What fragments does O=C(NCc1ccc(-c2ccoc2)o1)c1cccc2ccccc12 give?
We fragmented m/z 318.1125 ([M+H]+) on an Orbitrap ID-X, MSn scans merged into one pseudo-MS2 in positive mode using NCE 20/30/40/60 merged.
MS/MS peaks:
**Big peaks [>30%]** 65.038 [C5H5+] 91.054 [C7H7+] 95.013 147.044 [C9H7O2+]
**Mid-size peaks [5-30%]** 51.023 [C4H3+] 119.049 [C8H7O+]
**Small peaks [<5%]** 67.018 [C4H3O+] 79.018 [C5H3O+] 155.049 [C11H7O+]
